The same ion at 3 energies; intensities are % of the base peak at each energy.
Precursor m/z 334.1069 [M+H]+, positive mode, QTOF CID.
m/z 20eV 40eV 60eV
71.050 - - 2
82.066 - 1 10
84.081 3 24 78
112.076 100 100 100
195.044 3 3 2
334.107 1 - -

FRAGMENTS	112.076 C6H10NO+, 84.081 C5H10N+, 82.066 C5H8N+
FORMULA	C15H16ClN5O2
SMILES	C1(=O)CCCC(C(=O)Nc2nc(-c3ccc(Cl)cc3)n[nH]2)N1C
NAME	N-[3-(4-chlorophenyl)-1H-1,2,4-triazol-5-yl]-1-methyl-6-oxopiperidine-2-carboxamide
